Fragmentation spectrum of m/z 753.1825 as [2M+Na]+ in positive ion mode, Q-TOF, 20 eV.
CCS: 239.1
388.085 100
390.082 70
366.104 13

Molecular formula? C17H20ClN3O2S
State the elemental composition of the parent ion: C34H40Cl2N6NaO4S2+
